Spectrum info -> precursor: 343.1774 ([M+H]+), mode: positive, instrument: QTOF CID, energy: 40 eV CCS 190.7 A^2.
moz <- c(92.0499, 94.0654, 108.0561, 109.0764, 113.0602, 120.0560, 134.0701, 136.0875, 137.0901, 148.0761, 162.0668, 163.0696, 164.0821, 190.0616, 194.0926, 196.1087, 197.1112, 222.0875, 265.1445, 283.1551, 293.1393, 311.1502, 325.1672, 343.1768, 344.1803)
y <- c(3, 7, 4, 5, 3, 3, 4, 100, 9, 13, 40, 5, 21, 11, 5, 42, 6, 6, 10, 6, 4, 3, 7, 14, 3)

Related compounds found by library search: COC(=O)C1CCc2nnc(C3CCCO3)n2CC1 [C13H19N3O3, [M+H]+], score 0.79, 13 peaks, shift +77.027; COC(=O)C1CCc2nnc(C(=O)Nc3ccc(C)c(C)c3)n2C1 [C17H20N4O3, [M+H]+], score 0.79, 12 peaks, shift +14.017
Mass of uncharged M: 342.1692
Formula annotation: C18H22N4O3
Losses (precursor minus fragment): H2O (water) to 325.1672
Annotation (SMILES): Cc1cc(NC(=O)c2nnc3n2CCC(C(=O)OC)CC3)ccc1C
Compound: methyl 3-[(3,4-dimethylphenyl)carbamoyl]-5H,6H,7H,8H,9H-[1,2,4]triazolo[4,3-a]azepine-7-carboxylate
